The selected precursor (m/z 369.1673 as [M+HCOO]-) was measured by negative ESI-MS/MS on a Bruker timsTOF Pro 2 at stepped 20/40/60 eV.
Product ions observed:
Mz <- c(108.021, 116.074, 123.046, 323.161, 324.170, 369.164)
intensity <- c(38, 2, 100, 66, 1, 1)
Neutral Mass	324.1685
Fragments	323.161 C16H23N2O5-; 123.046 C7H7O2-; 108.021 C6H4O2-
Neutral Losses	CH2O2 (formic acid from the adduct) to 323.161
Formula	C16H24N2O5
Smiles	COc1cccc(OC(C)CNC(=O)N2CCOC(CO)C2)c1
